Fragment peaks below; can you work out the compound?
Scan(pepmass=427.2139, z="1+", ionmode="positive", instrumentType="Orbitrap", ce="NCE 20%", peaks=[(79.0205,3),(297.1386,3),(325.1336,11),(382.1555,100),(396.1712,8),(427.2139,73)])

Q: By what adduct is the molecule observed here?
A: [M+H]+
Q: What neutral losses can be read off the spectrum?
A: CH5N (methylamine) to 396.1712; C2H7N (dimethylamine or ethylamine) to 382.1555
Q: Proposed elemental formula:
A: C26H26N4O2
Q: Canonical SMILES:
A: CNC(=O)c1ccc2c(C(=Nc3cccc(CN(C)C)c3)c3ccccc3)c(O)[nH]c2c1
Q: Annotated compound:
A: MEK inhibitor
